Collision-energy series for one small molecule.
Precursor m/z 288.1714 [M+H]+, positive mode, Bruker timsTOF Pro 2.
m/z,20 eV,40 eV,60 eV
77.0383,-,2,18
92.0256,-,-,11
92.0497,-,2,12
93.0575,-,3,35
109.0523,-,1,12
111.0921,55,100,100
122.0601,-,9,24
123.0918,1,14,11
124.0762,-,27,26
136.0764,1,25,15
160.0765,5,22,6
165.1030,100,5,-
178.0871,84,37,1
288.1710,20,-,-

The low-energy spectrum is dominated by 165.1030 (C9H13N2O+), the high-energy spectrum by 111.0921 (C6H11N2+).
{"fragments": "178.0871 C10H12NO2+; 165.1030 C9H13N2O+; 160.0765 C10H10NO+; 136.0764 C8H10NO+; 124.0762 C7H10NO+; 123.0918 C7H11N2+; 122.0601 C7H8NO+; 111.0921 C6H11N2+", "formula": "C16H21N3O2", "smiles": "COc1ccc(NC(=O)CCn2nc(C)c(C)c2C)cc1"}
